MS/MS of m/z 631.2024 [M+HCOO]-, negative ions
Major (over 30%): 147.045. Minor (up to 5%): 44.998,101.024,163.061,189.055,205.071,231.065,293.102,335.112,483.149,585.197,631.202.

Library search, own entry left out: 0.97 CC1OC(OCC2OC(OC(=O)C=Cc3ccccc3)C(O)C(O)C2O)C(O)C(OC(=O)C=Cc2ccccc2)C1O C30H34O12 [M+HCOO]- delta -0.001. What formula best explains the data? C30H34O12. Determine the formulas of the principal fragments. 585.197 C30H33O12-, 483.149 C22H27O12-, 163.061 C6H11O5-, 147.045 C9H7O2-. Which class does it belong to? Cinnamic acid esters. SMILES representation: CC1OC(OCC2OC(OC(=O)C=Cc3ccccc3)C(O)C(O)C2O)C(OC(=O)C=Cc2ccccc2)C(O)C1O. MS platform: Orbitrap ID-X. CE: NCE 15.
